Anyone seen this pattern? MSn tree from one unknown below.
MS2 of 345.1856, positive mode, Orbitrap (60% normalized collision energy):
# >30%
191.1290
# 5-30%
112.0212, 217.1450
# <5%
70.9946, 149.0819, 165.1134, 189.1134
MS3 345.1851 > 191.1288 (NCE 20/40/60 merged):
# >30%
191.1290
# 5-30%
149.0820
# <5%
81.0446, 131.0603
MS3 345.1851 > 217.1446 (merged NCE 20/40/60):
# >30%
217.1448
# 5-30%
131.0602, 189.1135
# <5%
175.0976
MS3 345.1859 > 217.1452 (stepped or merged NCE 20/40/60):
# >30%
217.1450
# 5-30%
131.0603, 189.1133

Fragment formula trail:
C17H25N6S+ -(C5H8N2S)-> C12H17N4+
C17H25N6S+ -(C5H8N2S)-> C12H17N4+
Adduct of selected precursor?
[M+H]+
Composition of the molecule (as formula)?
C17H24N6S
Suggested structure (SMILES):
CC(C)(C)c1nc2c(c(N3CCN(c4cnsn4)CC3)n1)CCC2
